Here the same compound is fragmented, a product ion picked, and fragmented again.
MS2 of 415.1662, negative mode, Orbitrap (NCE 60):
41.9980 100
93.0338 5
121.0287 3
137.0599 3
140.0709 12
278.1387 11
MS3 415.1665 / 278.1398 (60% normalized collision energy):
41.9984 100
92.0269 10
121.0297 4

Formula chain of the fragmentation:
C22H24FN2O5-, minus C7H4FNO gives C15H20NO4-
PRECURSOR_TYPE:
[M-H]-
Elemental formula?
C22H25FN2O5
Translate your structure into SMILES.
COc1ccc(C(=O)NC2CCCC(OC(=O)Nc3ccc(F)cc3)C2)c(OC)c1
